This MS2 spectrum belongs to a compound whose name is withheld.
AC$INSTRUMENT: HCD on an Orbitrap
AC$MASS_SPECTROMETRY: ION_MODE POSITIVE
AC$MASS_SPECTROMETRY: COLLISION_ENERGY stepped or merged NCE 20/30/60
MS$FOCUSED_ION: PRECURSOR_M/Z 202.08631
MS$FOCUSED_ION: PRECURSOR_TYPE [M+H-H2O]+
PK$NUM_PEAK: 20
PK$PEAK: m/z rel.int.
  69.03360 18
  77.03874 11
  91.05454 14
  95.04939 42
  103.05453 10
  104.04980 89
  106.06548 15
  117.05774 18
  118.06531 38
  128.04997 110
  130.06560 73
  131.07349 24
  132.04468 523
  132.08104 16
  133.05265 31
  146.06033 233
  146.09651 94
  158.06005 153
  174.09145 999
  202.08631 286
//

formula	C12H13NO3
rdbe	7
smiles	O=C(O)CCC1Cc2ccccc2NC1=O
name	3-(2-oxo-1,2,3,4-tetrahydroquinolin-3-yl)propanoic acid
